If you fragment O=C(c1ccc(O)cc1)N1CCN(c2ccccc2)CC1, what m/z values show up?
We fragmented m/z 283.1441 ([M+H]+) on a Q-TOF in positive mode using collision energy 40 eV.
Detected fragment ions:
TALL [above 30% of base peak]: m/z 121.0290
MEDIUM [5-30%]: m/z 163.1238 / 120.0811 / 93.0336
SHORT [below 5%]: m/z 65.0386
Collision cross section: 169.2
